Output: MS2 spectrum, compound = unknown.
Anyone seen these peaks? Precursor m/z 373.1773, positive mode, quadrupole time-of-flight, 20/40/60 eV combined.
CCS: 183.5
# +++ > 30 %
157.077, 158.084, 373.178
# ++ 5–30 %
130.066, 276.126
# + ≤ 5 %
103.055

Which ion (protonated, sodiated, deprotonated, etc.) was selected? [M+H]+. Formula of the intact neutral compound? C21H20N6O. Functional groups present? aniline nitrogen; benzene ring; pyridine; imidazole; pyrimidine. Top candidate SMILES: CCc1cc(=O)[nH]c(-c2ccc(NCc3ccc(-n4ccnc4)cc3)nc2)n1. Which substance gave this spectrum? 6-ethyl-2-[6-({[4-(1H-imidazol-1-yl)phenyl]methyl}amino)pyridin-3-yl]-3,4-dihydropyrimidin-4-one.
